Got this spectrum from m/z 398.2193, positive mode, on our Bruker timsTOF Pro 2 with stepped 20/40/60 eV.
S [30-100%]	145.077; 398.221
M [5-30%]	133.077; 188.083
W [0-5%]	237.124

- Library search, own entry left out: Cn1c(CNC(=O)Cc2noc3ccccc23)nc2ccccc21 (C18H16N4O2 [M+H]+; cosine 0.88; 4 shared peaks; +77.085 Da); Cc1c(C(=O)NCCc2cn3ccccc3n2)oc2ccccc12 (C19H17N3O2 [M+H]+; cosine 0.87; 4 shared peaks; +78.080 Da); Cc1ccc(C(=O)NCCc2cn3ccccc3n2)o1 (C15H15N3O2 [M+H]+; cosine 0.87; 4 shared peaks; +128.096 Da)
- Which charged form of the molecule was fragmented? [M+H]+
- Anyone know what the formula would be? C21H27N5O3
- Note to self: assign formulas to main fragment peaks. 188.083 C10H10N3O+, 145.077 C9H9N2+, 133.077 C8H9N2+
- Elucidated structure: n1c(C)c(CNC(=O)c2c3c(nn2CCOC)C(C)OC(C)C3)n2ccccc12
